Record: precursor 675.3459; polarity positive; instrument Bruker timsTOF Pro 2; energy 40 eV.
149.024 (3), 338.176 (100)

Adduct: [2M+H]+
Formula: C21H23NO3
Fragments: 338.176 C21H24NO3+; 149.024 C8H5O3+
Smiles: Cc1ccc(CC2CCCN(C(=O)c3ccc4c(c3)OCO4)C2)cc1
